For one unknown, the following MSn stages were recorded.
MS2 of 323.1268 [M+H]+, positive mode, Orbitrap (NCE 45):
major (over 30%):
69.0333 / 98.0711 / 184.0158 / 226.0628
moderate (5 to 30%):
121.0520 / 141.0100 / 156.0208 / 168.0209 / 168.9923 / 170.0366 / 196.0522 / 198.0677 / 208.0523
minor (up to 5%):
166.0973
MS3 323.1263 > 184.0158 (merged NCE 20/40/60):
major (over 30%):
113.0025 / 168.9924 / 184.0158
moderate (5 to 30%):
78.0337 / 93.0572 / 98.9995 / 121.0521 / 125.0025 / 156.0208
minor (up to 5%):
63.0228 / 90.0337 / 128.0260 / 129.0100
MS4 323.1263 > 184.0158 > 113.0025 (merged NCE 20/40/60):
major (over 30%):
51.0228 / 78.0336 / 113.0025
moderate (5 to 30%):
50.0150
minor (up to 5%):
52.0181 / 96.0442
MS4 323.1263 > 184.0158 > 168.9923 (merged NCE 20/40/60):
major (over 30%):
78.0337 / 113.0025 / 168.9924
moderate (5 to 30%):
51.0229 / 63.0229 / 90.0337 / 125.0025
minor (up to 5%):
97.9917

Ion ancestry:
C15H20ClN4O2+ -(C7H13N3)-> C8H7ClNO2+ -(CH3)-> C7H4ClNO2+
1. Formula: C15H19ClN4O2
2. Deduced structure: COc1ccc(Cl)cc1NC(=O)C(C)Cn1nc(C)nc1C
